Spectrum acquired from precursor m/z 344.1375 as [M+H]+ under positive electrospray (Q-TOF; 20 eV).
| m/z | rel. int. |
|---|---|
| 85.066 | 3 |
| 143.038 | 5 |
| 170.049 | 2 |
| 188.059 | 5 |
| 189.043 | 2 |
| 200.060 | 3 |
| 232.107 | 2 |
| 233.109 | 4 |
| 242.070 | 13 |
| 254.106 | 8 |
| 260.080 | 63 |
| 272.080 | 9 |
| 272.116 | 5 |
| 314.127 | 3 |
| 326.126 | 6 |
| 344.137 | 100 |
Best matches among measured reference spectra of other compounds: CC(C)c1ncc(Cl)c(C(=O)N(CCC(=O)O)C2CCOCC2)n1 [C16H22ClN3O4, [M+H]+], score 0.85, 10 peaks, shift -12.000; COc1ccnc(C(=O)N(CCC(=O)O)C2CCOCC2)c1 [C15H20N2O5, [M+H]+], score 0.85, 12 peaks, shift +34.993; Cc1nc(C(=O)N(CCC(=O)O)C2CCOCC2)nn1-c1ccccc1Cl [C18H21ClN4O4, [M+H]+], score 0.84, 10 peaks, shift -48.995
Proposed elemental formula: C15H22ClN3O4
Inferred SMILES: Cc1nn(CC(=O)N(CCC(=O)O)C2CCOCC2)c(C)c1Cl
Identify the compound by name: 3-[2-(4-chloro-3,5-dimethyl-1H-pyrazol-1-yl)-N-(oxan-4-yl)acetamido]propanoic acid
